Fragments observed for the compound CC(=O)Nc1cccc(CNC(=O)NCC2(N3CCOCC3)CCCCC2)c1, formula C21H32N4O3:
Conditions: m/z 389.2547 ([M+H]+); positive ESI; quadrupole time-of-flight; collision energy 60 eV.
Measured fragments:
Intense, > 30 %: 95.086 106.065 148.076. Moderate, 5–30 %: 67.054 88.076 112.113. Faint, ≤ 5 %: 79.054 93.070 107.049.
CCS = 188.4
